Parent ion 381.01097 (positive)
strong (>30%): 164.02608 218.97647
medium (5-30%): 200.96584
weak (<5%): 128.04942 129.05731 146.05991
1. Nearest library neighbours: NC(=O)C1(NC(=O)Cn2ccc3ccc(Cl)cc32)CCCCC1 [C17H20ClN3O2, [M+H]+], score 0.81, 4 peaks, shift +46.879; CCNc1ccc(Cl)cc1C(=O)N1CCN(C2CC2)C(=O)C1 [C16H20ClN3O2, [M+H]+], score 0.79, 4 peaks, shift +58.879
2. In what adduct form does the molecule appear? [M+H]+
3. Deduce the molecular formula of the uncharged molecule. C15H14BrClN4O
4. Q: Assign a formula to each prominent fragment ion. 200.96584 C6H6BrN2O+, 164.02608 C9H7ClN+
5. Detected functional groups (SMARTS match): amide, benzene ring, indole, pyrazole, aryl chloride, aryl bromide
6. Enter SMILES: Cc1c(Br)c(C(=O)NCc2cc3cc(Cl)ccc3[nH]2)nn1C
7. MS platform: Orbitrap ID-X
8. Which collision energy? 60% (normalized)
